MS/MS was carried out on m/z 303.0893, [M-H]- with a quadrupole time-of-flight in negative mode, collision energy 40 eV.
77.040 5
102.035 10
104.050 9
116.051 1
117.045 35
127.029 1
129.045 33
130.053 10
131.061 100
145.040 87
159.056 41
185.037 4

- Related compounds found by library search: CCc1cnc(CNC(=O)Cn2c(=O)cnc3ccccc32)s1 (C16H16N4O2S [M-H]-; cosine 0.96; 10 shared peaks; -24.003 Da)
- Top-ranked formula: C17H12N4O2
- Structure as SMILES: N#Cc1ccc(NC(=O)Cn2c(=O)cnc3ccccc32)cc1
